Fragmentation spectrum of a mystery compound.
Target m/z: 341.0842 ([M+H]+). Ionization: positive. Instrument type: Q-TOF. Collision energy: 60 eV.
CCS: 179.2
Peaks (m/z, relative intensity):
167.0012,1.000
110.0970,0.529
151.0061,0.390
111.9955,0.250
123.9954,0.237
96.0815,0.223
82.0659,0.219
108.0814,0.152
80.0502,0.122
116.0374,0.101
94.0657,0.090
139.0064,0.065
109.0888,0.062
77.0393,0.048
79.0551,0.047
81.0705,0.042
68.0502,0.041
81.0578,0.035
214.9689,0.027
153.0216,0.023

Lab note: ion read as [M+H]+, so M = 341.0842 - 1.0073 = 340.0769 Da.
Accurate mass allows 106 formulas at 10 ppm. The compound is C14H17ClN4O2S (+2.5 ppm, 8 rings plus double bonds).
Key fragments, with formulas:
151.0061 C7H4ClN2+, loss of C7H14N2O2S
116.0374 C7H4N2+, loss of C7H14ClN2O2S
110.0970 C7H12N+, loss of C7H6ClN3O2S
109.0888 C7H11N+, loss of C7H7ClN3O2S
108.0814 C7H10N+, loss of C7H8ClN3O2S
96.0815 C6H10N+, loss of C8H8ClN3O2S
94.0657 C6H8N+, loss of C8H10ClN3O2S
82.0659 C5H8N+, loss of C9H10ClN3O2S
80.0502 C5H6N+, loss of C9H12ClN3O2S
Proposed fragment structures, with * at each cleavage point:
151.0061 *c1c[nH]c2ncc(Cl)cc12
116.0374 *c1cnc2[nH]cc(*)c2c1
110.0970 *CCC1(C*)CCCN1
109.0888 *CCC1(C*)CCCN1
Best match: 7-({5-chloro-1H-pyrrolo[2,3-b]pyridin-3-yl}sulfonyl)-1,7-diazaspiro[4.4]nonane (C14H17ClN4O2S), SMILES O=S(=O)(c1c[nH]c2ncc(Cl)cc12)N1CCC2(CCCN2)C1
